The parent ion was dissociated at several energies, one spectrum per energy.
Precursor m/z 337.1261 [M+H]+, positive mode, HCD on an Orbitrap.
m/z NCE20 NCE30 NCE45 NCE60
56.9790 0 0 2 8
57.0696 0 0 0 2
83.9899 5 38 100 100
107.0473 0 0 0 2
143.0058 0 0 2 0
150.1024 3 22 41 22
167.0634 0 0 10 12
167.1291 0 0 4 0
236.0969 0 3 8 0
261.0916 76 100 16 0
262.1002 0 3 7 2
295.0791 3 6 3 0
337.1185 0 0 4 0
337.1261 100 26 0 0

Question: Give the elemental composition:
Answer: C14H20N6S2
Question: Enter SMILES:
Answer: CC(C)Cc1cc(-c2nn3c(CSC(C)C)nnc3s2)n[nH]1
